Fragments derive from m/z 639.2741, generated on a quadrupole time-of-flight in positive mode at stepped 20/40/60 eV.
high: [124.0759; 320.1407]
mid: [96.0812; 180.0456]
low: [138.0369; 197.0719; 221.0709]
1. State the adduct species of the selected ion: [2M+H]+
2. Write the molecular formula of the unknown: C16H18FN3O3
3. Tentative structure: CC(=O)Nc1ccc(C(=O)NC2CC(=O)N(C3CC3)C2)cc1F
